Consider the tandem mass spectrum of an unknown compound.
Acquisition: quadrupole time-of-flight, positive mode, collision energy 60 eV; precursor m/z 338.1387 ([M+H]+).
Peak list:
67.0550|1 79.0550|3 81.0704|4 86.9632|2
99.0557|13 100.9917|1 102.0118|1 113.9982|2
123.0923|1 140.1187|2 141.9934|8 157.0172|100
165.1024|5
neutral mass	337.1306
precursor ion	C15H21ClN5O2+
fragments	165.1024 C9H13N2O+, 157.0172 C6H6ClN2O+, 99.0557 C4H7N2O+, 81.0704 C6H9+, 79.0550 C6H7+
formula	C15H20ClN5O2
rdbe	8
groups	amide; pyrazole; aryl chloride
smiles	CCc1n[nH]c(C(=O)NC2CCC(Cc3nnc(C)o3)C2)c1Cl
name	4-chloro-3-ethyl-N-[(1S,3R)-3-[(5-methyl-1,3,4-oxadiazol-2-yl)methyl]cyclopentyl]-1H-pyrazole-5-carboxamide
